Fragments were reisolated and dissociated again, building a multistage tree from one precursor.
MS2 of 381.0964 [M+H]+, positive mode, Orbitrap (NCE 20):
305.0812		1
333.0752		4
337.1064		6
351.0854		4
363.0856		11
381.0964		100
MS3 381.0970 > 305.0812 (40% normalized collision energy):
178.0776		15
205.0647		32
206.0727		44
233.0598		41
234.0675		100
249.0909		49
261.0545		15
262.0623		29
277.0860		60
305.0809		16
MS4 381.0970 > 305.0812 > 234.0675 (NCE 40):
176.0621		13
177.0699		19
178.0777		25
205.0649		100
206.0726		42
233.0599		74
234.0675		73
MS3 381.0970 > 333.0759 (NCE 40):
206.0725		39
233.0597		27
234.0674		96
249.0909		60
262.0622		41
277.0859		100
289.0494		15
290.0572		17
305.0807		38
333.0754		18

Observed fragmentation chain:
C21H17O7+ -(C2H4O3)-> C19H13O4+
C21H17O7+ -(CH4O2)-> C20H13O5+
Formula	C21H16O7
Class	Lignans, neolignans and related compounds / Arylnaphthalene lignans
Np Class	Shikimates and Phenylpropanoids > Lignans > Arylnaphthalene and aryltetralin lignans
Smiles	c1(OC)cc2c(-c3ccc4c(c3)OCO4)c3c(c(O)c2cc1OC)COC3=O
Name	Diphyllin
Reported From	Cleistanthus collinus, Justicia procumbens, Taiwania cryptomerioides, Haplophyllum vulcanicum and 15 more
